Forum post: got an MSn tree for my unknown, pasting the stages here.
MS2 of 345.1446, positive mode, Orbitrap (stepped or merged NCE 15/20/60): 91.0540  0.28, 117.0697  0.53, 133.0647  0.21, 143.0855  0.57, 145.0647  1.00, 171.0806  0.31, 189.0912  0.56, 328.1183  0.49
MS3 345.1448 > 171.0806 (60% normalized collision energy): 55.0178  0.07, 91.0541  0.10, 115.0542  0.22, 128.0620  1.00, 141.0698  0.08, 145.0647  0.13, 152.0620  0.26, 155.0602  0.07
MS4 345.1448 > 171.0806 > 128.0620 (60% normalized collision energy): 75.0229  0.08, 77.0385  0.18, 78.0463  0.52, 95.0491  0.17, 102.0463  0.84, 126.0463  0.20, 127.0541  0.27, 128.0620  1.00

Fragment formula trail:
C18H21N2O5+ -(C6H10N2O4)-> C12H11O+ -(C2H3O)-> C10H8+
Adduct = [M+NH4]+
Formula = C18H17NO5
Class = Nitrobenzenes
Smiles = O=C1OC(COc2ccccc2[N+](=O)[O-])CC1Cc1ccccc1
Name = 3BDO
